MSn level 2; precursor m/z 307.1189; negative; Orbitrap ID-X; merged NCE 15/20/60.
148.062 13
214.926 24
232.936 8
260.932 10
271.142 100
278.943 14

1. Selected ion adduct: [M+Cl]-
2. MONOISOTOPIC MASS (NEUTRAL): 272.1498
3. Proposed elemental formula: C12H16N8
4. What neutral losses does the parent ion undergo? ClH (hydrogen chloride) to 271.142
5. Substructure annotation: pyrimidine
6. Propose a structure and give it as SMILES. Cc1cc(NCCc2nnc(C)n2C)n2ncnc2n1
